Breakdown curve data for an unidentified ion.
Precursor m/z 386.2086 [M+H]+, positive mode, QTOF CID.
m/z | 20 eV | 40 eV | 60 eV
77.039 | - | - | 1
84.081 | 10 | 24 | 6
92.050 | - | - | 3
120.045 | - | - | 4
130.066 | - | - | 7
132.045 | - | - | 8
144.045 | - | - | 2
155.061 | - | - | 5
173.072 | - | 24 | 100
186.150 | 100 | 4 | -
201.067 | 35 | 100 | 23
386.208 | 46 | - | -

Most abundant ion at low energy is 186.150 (C10H20NO2+); at high energy it is 173.072 (C10H9N2O+).
fragments: 201.067 C11H9N2O2+, 186.150 C10H20NO2+, 173.072 C10H9N2O+, 84.081 C5H10N+
formula: C21H27N3O4
smiles: O=C(CCc1nc2ccccc2c(=O)[nH]1)N1CCC(OCC2CCCO2)CC1
